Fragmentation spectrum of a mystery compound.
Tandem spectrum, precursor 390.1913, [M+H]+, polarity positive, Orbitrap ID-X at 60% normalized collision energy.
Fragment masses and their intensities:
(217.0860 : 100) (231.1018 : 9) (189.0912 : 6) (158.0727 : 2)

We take [M+H]+, so the intact neutral weighs 390.1913 - 1.0073 = 389.1840 Da.
5 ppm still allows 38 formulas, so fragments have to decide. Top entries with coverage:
C21H27NO6 +0.5 ppm, 100%
C11H25F2N7O6 +1.5 ppm, 98%
C13H30F2N5O2PS +3.7 ppm, 95%
C12H26F3N7O2S +5.0 ppm, 95%
Rather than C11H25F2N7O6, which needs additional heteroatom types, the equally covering C21H27NO6 is selected (+0.5 ppm, RDBE 9).
Top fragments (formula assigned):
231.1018 C14H15O3+, loss of C7H13NO3
217.0860 C13H13O3+, loss of C8H15NO3
189.0912 C12H13O2+, loss of C9H15NO4
Matched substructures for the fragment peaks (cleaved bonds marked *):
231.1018 *CCc1c(C)c2ccc(OC)c(C)c2oc1=O
217.0860 *Cc1c(C)c2ccc(OC)c(C)c2oc1=O
189.0912 *Cc1c(C)c2ccc(*)c(C)c2oc1=O
The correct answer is EiM07-28543, C21H27NO6, SMILES COc1ccc2c(C)c(CCC(=O)NC(CC(C)C)C(=O)O)c(=O)oc2c1C.
Heads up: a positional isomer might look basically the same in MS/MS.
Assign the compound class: Amino acids, peptides, and analogues
